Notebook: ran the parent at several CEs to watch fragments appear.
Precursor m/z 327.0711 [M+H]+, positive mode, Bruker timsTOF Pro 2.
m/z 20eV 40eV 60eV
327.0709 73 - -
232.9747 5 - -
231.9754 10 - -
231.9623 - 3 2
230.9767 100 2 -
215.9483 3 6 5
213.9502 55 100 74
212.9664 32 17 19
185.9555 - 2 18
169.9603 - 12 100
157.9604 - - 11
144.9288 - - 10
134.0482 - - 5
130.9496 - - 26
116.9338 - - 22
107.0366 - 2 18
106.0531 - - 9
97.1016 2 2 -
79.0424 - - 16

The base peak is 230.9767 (C7H8BrN2O2+) when the collision energy is low and 169.9603 (C6H5BrN+) when it is high.
1. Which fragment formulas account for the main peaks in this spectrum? 230.9767 C7H8BrN2O2+, 213.9502 C7H5BrNO2+, 212.9664 C7H6BrN2O+, 185.9555 C6H5BrNO+, 169.9603 C6H5BrN+, 157.9604 C5H5BrN+, 107.0366 C6H5NO+, 79.0424 C5H5N+
2. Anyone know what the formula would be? C14H19BrN2O2
3. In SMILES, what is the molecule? CC1CCC(NC(=O)c2cn(C)cc(Br)c2=O)CC1
4. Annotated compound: 5-bromo-1-methyl-4-oxo-N-[(1r,4r)-4-methylcyclohexyl]-1,4-dihydropyridine-3-carboxamide
